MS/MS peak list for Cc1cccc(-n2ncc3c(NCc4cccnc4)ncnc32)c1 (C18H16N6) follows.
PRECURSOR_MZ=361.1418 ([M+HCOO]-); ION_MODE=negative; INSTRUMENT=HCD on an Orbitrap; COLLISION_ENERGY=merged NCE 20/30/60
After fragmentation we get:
44.9977/2
155.0612/6
195.0674/5 [C11H7N4-]
196.0752/5 [C11H8N4-]
209.0832/8 [C12H9N4-]
222.0787/44 [C12H8N5-]
223.0864/2
315.1365/100 [C18H15N6-]
